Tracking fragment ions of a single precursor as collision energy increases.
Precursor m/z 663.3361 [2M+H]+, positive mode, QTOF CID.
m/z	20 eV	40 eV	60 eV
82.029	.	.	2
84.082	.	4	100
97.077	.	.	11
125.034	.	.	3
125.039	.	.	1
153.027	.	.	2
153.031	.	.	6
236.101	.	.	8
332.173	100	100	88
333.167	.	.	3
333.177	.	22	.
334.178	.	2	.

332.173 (C16H22N5O3+) is most intense at low collision energy but is overtaken by 84.082 (C5H10N+) at high collision energy.
Q: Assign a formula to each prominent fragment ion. 332.173 C16H22N5O3+; 97.077 C5H9N2+; 84.082 C5H10N+
What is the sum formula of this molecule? C16H21N5O3
Elucidated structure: CCc1nccn1C1CCCN(C(=O)Cn2ccc(=O)[nH]c2=O)C1
Can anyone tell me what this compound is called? 1-{2-[3-(2-ethyl-1H-imidazol-1-yl)piperidin-1-yl]-2-oxoethyl}-1,2,3,4-tetrahydropyrimidine-2,4-dione
